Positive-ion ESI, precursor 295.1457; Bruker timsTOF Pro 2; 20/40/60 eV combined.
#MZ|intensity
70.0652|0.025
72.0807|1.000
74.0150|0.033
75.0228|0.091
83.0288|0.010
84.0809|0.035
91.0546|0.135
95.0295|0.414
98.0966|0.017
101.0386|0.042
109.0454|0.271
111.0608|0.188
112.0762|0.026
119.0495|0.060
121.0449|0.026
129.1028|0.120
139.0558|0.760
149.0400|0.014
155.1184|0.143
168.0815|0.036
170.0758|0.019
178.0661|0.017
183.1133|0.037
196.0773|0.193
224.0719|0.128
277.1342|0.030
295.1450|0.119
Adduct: [M+H]+
Formula: C15H19FN2O3
Groups: amide, benzene ring, pyrrolidine, aryl fluoride
Smiles: CC(Oc1cccc(F)c1)C(=O)NCC(=O)N1CCCC1
